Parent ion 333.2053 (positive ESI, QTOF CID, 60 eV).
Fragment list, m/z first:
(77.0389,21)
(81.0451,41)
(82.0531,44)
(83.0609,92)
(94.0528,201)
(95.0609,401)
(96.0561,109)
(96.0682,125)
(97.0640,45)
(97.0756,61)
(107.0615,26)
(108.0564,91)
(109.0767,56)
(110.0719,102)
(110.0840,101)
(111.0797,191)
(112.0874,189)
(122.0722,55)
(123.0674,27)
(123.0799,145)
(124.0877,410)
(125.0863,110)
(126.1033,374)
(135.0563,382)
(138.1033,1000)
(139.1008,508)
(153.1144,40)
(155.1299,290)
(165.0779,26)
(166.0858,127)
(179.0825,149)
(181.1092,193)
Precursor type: [M+H]+
Neutral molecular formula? C16H24N6O2
Groups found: amide; imidazole; pyrazole
Output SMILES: CC1Cc2c(C(=O)NCc3cnc(N(C)C)n3C)n[nH]c2C(C)O1
